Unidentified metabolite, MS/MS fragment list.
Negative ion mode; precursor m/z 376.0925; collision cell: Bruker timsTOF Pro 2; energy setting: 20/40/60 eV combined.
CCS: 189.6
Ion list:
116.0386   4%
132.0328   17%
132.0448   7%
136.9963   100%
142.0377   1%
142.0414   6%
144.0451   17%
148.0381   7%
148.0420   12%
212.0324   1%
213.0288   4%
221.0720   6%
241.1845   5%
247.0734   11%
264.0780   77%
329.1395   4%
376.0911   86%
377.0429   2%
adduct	[M-H]-
formula	C18H14F3N3O3
name	N-(2-methoxy-4-methylphenyl)-4-[5-(trifluoromethyl)-1,2,4-oxadiazol-3-yl]benzamide
smiles	C(=O)(Nc1ccc(C)cc1OC)c1ccc(-c2noc(C(F)(F)F)n2)cc1
